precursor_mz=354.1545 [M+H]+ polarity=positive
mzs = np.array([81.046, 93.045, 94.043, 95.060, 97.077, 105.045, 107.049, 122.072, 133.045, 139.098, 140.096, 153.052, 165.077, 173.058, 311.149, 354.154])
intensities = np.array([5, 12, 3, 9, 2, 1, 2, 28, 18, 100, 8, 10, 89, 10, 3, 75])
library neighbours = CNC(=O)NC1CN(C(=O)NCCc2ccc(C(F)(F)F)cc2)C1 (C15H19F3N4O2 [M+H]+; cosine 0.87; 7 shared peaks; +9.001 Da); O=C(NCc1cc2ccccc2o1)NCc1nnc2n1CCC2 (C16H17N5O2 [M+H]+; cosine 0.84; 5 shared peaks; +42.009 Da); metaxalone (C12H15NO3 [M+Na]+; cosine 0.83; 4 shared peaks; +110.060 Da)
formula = C16H18F3N5O
fragments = 165.077 C7H9N4O+; 139.098 C6H11N4+; 122.072 C6H8N3+
name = 3-[4-(dimethylamino)pyrimidin-2-yl]-1-{[2-(2,2,2-trifluoroethyl)phenyl]methyl}urea
smiles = CN(C)c1ccnc(NC(=O)NCc2ccccc2CC(F)(F)F)n1
instrument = Bruker timsTOF Pro 2
collision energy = stepped 20/40/60 eV
ccs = 180.8
